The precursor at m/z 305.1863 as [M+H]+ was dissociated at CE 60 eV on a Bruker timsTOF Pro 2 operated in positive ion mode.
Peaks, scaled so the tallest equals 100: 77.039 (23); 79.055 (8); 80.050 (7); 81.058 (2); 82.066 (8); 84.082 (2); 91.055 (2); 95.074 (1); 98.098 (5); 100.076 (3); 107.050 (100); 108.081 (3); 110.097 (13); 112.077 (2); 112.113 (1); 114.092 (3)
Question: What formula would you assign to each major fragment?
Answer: 110.097 C7H12N+; 107.050 C7H7O+; 77.039 C6H5+
Question: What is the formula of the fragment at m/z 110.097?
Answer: C7H12N+
Question: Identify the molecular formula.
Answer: C17H24N2O3
Question: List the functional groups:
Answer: amide; phenol; tertiary amine; benzene ring; piperidine; morpholine
Question: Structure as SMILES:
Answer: CCN1CCC2OCCN(C(=O)Cc3cccc(O)c3)C2C1
